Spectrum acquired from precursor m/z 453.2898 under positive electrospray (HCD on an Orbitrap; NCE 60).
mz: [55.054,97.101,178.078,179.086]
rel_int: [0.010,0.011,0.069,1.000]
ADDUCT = [M+H]+
FORMULA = C31H36N2O
CLASS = Benzenoids > Fluorenes
SMILES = Cc1cc(C)c(NC(=O)N(Cc2ccc3c(c2)Cc2ccccc2-3)C2CCCCCC2)c(C)c1
